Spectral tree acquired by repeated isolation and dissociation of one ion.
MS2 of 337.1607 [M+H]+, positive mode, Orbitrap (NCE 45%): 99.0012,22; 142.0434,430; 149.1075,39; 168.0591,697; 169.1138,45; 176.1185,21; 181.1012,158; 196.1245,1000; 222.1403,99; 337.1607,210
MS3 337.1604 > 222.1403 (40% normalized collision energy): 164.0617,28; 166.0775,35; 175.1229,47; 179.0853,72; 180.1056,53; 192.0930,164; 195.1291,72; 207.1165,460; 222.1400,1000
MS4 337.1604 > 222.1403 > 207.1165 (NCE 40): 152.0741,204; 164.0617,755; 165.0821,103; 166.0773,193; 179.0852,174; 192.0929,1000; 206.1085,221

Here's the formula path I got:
C15H22FN6S+ -(C3H5N3S)-> C12H17FN3+ -(CH3)-> C11H14FN3+
1. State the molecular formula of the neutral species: C15H21FN6S
2. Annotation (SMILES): Cc1nnc(N2CCN(c3ncnc(C(C)(C)C)c3F)CC2)s1
